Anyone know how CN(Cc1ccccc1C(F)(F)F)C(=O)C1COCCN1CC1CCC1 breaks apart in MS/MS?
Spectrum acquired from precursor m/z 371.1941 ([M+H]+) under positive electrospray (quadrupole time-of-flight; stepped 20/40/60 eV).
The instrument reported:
5-30%: 86.061 / 371.195. 30-100%: 154.123.
Ion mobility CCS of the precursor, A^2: 179.0
